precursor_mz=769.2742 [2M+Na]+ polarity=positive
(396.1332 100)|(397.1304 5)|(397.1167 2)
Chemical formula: C22H19N3O3. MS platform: Bruker timsTOF Pro 2. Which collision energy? 40 eV. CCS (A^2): 266.8.
